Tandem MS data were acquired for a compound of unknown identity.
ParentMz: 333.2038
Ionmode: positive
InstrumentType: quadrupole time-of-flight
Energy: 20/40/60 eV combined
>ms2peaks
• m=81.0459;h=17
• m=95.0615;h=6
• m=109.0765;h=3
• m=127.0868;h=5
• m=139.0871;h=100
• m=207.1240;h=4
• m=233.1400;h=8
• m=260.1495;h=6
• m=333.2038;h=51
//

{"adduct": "[M+H]+", "formula": "C16H24N6O2", "smiles": "COCCn1cc(CNC2CC(=O)N(C)C2c2ccnn2C)cn1"}
